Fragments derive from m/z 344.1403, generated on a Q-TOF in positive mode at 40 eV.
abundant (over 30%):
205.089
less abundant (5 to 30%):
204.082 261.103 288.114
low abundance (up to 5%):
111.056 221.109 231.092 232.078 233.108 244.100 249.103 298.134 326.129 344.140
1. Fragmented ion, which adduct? [M+H]+
2. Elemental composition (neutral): C21H17N3O2
3. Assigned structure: Cc1cc(CNC(=O)c2cc(-c3ccccc3)nc3ccccc23)no1
4. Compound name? N-[(5-methyl-1,2-oxazol-3-yl)methyl]-2-phenylquinoline-4-carboxamide
